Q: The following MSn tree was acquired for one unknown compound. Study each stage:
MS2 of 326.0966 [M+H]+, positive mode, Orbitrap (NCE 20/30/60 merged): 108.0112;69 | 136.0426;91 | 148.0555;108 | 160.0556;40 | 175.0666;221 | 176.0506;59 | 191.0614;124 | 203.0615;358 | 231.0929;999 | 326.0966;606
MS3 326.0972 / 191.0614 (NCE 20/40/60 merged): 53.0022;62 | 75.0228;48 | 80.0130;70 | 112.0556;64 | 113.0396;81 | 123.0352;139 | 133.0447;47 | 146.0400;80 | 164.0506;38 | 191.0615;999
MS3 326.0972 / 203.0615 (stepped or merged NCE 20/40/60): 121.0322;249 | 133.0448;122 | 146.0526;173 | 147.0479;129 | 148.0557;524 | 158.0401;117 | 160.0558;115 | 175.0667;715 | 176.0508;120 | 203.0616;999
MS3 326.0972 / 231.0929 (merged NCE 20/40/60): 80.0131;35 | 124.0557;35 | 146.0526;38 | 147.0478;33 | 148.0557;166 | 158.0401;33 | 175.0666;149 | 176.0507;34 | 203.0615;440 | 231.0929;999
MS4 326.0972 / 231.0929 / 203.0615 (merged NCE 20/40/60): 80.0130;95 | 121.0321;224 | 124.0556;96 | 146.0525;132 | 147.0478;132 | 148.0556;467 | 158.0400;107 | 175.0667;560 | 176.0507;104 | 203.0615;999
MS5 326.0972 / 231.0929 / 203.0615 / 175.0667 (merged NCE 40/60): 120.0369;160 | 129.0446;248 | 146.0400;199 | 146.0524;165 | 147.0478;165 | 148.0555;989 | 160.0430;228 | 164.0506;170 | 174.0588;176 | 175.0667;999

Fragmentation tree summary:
C14H17FN3O3S+, minus C4H9NO2S gives C10H8FN2O+
C14H17FN3O3S+, minus C3H9NO2S gives C11H8FN2O+
C14H17FN3O3S+, minus CH5NO2S gives C13H12FN2O+, minus C2H4 gives C11H8FN2O+, minus CO gives C10H8FN2+
What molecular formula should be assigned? C14H16FN3O3S. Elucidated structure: CS(=O)(=O)NCCCn1nc(-c2ccc(F)cc2)ccc1=O.
